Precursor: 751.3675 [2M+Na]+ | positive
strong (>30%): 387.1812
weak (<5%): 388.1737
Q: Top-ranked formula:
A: C21H24N4O2
Q: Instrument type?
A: Bruker timsTOF Pro 2
Q: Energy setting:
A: 20/40/60 eV combined
Q: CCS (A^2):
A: 278.9
